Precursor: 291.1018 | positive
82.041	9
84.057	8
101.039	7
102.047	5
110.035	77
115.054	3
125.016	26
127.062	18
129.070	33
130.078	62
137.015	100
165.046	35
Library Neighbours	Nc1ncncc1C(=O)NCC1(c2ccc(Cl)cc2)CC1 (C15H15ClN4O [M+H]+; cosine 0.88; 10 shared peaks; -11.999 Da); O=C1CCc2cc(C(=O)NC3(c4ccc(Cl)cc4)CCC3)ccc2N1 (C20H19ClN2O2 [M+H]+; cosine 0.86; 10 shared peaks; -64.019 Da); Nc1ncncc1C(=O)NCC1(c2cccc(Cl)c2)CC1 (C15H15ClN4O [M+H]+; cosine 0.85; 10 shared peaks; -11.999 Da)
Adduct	[M+H]+
Formula	C14H15ClN4O
Diagnostic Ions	125.016 = chlorobenzyl
Smiles	O=C(Nc1cn[nH]c1)NC1(c2ccc(Cl)cc2)CCC1
Instrument	Bruker timsTOF Pro 2
Collision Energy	40 eV
